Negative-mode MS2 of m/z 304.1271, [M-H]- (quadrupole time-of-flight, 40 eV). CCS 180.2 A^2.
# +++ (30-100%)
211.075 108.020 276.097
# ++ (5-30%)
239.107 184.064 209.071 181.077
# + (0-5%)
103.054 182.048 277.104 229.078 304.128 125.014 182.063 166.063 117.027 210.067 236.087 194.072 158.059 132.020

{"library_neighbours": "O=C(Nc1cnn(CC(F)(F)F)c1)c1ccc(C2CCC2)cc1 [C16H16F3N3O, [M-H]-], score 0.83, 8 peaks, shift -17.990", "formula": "C16H17F2N3O", "groups": "amide, benzene ring, pyrazole", "smiles": "O=C(Nc1cnn(CC(F)F)c1)c1ccc(C2CCC2)cc1"}
